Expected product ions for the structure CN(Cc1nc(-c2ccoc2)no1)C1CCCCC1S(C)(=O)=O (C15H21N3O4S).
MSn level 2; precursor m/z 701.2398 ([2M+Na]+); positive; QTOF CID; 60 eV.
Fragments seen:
strong (>30%): 204.1046
medium (5-30%): 124.1123 152.1088 174.0912 189.1038 202.0612 260.1392
